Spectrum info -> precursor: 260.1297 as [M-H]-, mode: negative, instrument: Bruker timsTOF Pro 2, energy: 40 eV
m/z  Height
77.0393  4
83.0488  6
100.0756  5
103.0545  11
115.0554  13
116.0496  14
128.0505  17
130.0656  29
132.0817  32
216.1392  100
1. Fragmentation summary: 216.1392 C14H18NO-; 132.0817 C9H10N-; 130.0656 C9H8N-; 128.0505 C9H6N-; 116.0496 C8H6N-; 115.0554 C9H7-; 103.0545 C8H7-; 83.0488 C5H7O-
2. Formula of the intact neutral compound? C15H19NO3
3. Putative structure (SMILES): CC(C)CC(=O)N1CCCc2c(C(=O)O)cccc21
